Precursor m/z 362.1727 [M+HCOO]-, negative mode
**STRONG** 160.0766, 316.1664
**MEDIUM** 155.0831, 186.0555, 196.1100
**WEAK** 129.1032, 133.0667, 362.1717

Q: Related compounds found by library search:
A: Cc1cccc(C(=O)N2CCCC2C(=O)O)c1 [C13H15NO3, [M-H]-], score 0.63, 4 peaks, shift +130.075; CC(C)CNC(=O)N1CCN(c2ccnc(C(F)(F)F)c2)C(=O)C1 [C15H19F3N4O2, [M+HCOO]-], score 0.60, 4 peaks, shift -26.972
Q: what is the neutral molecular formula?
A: C17H23N3O3
Q: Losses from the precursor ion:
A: CH2O2 (formic acid from the adduct) to 316.1664
Q: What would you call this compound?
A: 2-methyl-N-[2-({[(3-methyl-1-benzofuran-2-yl)methyl]carbamoyl}amino)ethyl]propanamide
Q: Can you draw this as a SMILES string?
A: Cc1c(CNC(=O)NCCNC(=O)C(C)C)oc2ccccc12
Q: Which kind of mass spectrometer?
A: Bruker timsTOF Pro 2
Q: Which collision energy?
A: 20 eV
Q: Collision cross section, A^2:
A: 193.4
